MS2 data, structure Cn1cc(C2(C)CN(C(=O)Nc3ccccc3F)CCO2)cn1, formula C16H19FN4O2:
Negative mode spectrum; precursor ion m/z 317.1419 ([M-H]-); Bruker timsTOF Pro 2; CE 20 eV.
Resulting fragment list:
Major (>30%): [317.1422 [C16H18FN4O2-],180.1149]
Moderate (5-30%): [150.1037 [C8H12N3-],123.0567 [C6H7N2O-],110.0414 [C6H5FN-]]
Minor (<5%): [297.1356 [C16H17N4O2-],96.0455 [C5H6NO-]]
CCS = 173.3
